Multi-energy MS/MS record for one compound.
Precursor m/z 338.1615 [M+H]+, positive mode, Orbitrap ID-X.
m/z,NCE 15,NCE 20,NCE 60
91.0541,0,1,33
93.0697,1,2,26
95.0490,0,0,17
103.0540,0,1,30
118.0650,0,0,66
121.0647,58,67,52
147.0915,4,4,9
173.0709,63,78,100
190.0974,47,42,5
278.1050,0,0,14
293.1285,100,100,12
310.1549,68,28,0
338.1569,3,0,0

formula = C18H19N5O2
smiles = Cc1ccc(C(=O)NCCc2ccc(O)cc2)c(-n2cnnn2)c1C
name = EiM08-39695
